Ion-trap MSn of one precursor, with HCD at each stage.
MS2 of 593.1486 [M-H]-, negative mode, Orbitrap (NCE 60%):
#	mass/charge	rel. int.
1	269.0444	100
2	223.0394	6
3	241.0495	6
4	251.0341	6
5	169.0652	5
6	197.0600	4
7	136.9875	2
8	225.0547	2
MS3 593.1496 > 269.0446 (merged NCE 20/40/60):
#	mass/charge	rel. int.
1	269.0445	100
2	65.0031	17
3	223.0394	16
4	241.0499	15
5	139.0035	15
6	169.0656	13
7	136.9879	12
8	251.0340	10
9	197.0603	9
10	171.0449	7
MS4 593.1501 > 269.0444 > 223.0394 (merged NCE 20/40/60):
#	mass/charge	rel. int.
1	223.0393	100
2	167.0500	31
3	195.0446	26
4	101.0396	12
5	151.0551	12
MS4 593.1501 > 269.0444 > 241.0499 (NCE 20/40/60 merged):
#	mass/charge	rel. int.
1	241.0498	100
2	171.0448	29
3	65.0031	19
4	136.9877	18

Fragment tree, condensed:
C27H29O15- -(C12H20O10)-> C15H9O5- -(CH2O2)-> C14H7O3-
C27H29O15- -(C12H20O10)-> C15H9O5- -(CO)-> C14H9O4-
Question: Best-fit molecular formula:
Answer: C27H30O15
Question: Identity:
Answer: Oroxin B
Question: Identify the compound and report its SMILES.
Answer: O=c1cc(-c2ccccc2)oc2cc(OC3OC(COC4OC(CO)C(O)C(O)C4O)C(O)C(O)C3O)c(O)c(O)c12
